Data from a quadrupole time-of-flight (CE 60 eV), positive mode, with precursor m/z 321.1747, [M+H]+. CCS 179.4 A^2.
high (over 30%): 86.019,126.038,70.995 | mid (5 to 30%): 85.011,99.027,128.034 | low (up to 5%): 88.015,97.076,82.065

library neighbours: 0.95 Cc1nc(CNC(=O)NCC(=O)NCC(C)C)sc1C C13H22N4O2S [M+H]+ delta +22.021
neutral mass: 320.1671
formula: C16H24N4OS
fragments: 126.038 C6H8NS+; 97.076 C5H9N2+
rdbe: 7
smiles: Cc1nc(Cn2nc(C)c(C3COCCN3C)c2C)sc1C
